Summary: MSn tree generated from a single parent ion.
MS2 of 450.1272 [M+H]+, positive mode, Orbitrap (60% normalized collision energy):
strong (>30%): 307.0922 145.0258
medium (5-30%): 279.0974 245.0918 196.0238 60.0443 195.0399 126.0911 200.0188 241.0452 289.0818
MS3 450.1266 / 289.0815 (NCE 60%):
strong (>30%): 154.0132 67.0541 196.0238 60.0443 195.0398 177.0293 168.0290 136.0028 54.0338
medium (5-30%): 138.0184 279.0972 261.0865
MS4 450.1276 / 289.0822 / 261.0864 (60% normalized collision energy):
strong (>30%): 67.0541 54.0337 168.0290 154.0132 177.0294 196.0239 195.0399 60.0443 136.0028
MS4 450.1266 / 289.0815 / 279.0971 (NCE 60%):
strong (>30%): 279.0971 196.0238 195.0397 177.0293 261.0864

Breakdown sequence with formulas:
C21H19F3N3O5+, minus C7H6F3N gives C14H13N2O5+
FORMULA	C21H18F3N3O5
NAME	Bictegravir
SMILES	O=C(NCc1c(F)cc(F)cc1F)c1cn2c(c(O)c1=O)C(=O)N1C3CCC(C3)OC1C2
